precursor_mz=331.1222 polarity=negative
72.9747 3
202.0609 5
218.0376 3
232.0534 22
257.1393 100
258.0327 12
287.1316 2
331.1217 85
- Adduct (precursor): [M-H]-
- Possible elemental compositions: C13H26F2O3S2 (+1.0 ppm), C14H22FN2O4P (-1.9 ppm), C12H22F2O8 (+3.6 ppm), C16H20N4O2S (-3.7 ppm), C14H14F2N8 (-4.4 ppm); 31 CHNOPSFCl formulas within 5 ppm
- Elemental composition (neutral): C16H20N4O2S
- Assign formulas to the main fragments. 258.0327 C12H8N3O2S-; 232.0534 C11H10N3OS-
- Identify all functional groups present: amide; thioether; benzene ring; pyrimidine
- Connectivity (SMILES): CC(C)(C)NC(=O)CSc1nc(=O)c(-c2ccccc2)c(N)[nH]1
- MS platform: Orbitrap ID-X
- Energy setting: NCE 20
